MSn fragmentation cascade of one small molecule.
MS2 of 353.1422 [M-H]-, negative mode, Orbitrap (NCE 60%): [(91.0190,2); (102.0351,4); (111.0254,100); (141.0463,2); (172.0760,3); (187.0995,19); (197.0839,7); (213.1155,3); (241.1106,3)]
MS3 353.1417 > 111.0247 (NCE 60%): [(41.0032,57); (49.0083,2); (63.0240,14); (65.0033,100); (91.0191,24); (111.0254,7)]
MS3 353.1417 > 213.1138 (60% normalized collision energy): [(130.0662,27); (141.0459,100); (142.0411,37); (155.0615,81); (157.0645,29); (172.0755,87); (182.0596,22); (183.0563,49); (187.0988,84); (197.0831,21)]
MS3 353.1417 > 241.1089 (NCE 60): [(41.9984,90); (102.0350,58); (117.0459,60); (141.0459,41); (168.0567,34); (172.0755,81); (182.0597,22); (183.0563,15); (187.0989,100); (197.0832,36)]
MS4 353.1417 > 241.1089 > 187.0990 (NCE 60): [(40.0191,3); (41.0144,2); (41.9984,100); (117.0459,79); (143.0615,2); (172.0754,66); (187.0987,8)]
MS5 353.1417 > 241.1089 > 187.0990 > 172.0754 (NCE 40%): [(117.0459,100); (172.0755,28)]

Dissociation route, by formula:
C19H18FN4O2- -(C13H14N4O)-> C6H4FO-
C19H18FN4O2- -(C7H5FO2)-> C12H13N4-
C19H18FN4O2- -(C6H5FO)-> C13H13N4O- -(C3H2O)-> C10H11N4- -(CH3)-> C9H8N4-
Assigned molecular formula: C19H19FN4O2
Structure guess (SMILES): CCc1nc(-c2ccccc2NC(=O)C(C)Oc2ccccc2F)n[nH]1
